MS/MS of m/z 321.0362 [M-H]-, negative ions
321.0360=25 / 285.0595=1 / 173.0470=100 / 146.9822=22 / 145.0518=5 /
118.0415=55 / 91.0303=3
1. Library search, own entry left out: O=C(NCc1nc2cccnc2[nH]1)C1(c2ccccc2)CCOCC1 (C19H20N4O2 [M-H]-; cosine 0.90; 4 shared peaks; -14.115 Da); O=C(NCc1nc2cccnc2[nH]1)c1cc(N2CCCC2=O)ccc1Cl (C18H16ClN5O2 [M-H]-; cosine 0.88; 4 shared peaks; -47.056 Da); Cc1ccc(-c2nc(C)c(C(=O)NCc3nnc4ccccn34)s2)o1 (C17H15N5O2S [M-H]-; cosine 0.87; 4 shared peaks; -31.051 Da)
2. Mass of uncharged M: 322.0433
3. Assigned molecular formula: C14H9ClF2N4O
4. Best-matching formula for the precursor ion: C14H8ClF2N4O-
5. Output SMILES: O=C(NCc1nnc2ccccn12)c1cc(F)c(F)cc1Cl
6. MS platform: Bruker timsTOF Pro 2
7. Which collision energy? 20/40/60 eV combined
8. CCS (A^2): 166.8
